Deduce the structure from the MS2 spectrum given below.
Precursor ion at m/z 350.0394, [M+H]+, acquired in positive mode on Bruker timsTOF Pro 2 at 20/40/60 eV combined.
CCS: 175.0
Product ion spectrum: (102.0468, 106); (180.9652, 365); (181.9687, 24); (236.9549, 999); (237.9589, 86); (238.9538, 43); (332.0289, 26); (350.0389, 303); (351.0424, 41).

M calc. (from [M+H]+): 350.0394 - 1.0073 = 349.0321 Da
The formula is C16H16BrNO3 (+2.2 ppm, RDBE 9).
Key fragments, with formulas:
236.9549 C10H6BrO2+, loss of C6H11NO
180.9652 C8H6Br+, loss of C8H11NO3
102.0468 C8H6+, loss of C8H11BrNO3
Our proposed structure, Cc1cc(Br)c2oc(C(=O)N3CC(O)(C4CC4)C3)cc2c1, matches the formula C16H16BrNO3.
A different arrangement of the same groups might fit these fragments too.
